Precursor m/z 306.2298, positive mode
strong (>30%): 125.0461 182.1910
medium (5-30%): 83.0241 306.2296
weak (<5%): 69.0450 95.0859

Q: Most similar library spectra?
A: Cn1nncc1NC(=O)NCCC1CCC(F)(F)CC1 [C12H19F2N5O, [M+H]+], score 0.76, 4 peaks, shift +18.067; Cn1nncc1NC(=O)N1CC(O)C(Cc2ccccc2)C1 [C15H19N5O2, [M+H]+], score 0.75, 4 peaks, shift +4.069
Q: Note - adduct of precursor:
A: [M+H]+
Q: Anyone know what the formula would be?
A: C16H27N5O
Q: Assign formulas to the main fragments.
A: 182.1910 C12H24N+, 125.0461 C4H5N4O+, 83.0241 C3H3N2O+
Q: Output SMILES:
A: Cn1nncc1NC(=O)N1CCC(CC2CCCCC2)CC1
Q: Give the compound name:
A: 4-(cyclohexylmethyl)-N-(1-methyl-1H-1,2,3-triazol-5-yl)piperidine-1-carboxamide
Q: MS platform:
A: Bruker timsTOF Pro 2
Q: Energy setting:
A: 20/40/60 eV combined
Q: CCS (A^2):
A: 189.5
